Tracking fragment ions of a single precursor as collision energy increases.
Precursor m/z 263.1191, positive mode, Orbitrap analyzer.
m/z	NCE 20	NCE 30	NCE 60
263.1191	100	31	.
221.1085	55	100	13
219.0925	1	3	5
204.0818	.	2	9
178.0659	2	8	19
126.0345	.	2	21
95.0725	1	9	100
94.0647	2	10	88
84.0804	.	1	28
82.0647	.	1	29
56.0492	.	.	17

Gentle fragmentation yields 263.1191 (C14H16FN2O2+) as the main ion, while stronger fragmentation makes 95.0725 (C6H9N+) the main ion.
- In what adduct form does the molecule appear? [M+H]+
- Give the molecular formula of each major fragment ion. 221.1085 C12H14FN2O+; 178.0659 C10H9FNO+; 95.0725 C6H9N+; 94.0647 C6H8N+; 84.0804 C5H10N+; 82.0647 C5H8N+; 56.0492 C3H6N+
- What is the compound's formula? C14H15FN2O2
- In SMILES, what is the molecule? CC(=O)N1CCC(c2noc3ccc(F)cc23)CC1
